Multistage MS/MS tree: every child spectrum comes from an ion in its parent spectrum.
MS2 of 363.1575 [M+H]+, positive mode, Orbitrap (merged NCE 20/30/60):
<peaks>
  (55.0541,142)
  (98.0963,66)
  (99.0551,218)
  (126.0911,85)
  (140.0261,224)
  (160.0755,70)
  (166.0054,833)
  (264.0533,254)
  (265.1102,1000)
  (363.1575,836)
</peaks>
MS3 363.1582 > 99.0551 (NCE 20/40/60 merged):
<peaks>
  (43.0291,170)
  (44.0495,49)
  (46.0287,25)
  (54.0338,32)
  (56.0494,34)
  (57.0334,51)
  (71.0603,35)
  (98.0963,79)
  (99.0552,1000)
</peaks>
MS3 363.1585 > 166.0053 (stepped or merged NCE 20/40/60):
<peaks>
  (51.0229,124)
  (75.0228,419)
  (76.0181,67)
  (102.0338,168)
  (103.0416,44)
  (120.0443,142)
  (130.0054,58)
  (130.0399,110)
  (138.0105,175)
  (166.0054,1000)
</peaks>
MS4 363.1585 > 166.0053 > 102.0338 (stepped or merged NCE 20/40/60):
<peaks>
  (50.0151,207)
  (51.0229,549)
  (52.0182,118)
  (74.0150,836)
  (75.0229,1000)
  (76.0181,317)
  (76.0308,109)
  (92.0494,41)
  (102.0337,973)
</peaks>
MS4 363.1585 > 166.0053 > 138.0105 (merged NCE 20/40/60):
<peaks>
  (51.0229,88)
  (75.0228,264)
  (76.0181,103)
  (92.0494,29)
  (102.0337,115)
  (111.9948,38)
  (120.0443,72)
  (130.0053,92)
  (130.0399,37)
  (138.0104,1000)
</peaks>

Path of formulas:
C18H24ClN4O2+ -(C14H17ClN2O)-> C4H7N2O+
C18H24ClN4O2+ -(C10H19N3O)-> C8H5ClNO+ -(CHClO)-> C7H4N+
C18H24ClN4O2+ -(C10H19N3O)-> C8H5ClNO+ -(CO)-> C7H5ClN+
{"formula": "C18H23ClN4O2", "smiles": "CCc1nnc(CNc2ccc(C(=O)N3CCCCC3C)c(Cl)c2)o1"}
